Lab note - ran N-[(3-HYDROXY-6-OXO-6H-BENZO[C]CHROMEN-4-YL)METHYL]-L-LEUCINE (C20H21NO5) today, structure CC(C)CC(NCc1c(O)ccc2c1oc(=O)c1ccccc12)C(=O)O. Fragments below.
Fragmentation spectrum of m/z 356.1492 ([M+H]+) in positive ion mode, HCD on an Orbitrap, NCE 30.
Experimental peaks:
MZ int
86.0959 792
132.1014 765
225.0541 999
